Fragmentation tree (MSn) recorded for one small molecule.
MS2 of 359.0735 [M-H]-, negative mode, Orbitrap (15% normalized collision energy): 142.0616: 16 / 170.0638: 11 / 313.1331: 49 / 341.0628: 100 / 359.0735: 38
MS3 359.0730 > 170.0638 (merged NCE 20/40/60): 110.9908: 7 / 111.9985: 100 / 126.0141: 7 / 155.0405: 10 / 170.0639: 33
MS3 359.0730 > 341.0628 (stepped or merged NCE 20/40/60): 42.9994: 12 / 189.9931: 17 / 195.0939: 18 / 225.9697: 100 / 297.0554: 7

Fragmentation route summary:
C14H18BCl2N2O4- -(H2O)-> C14H16BCl2N2O3-
What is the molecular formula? C14H19BCl2N2O4. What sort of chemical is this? Benzoic acids and derivatives. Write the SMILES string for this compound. CC(C)CC(NC(=O)CNC(=O)c1cc(Cl)ccc1Cl)B(O)O. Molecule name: Ixazomib.
